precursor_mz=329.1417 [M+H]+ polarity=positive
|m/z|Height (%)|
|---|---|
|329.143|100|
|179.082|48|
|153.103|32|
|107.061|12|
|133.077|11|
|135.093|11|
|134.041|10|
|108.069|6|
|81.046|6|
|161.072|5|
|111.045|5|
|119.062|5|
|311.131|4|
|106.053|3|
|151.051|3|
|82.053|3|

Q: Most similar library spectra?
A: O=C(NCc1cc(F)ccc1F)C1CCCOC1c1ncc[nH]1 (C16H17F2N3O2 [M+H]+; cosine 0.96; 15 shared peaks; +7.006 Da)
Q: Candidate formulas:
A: C11H23Cl2FN6 (-0.3 ppm), C17H17FN4O2 (+2.6 ppm), C14H27ClFO3P (-8.0 ppm), C14H18F6N2 (-9.1 ppm); 51 CHNOPSFCl formulas within 10 ppm
Q: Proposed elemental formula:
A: C17H17FN4O2
Q: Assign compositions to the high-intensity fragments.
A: 311.131 C17H16FN4O+, 179.082 C9H11N2O2+, 151.051 C7H7N2O2+, 134.041 C8H5FN+, 111.045 C6H7O2+
Q: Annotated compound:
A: (2R,3R)-N-[(4-cyano-3-fluorophenyl)methyl]-2-(1H-imidazol-2-yl)oxane-3-carboxamide
Q: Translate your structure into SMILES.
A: N#Cc1ccc(CNC(=O)C2CCCOC2c2ncc[nH]2)cc1F
Q: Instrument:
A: Bruker timsTOF Pro 2
Q: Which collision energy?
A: stepped 20/40/60 eV
Q: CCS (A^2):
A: 180.2
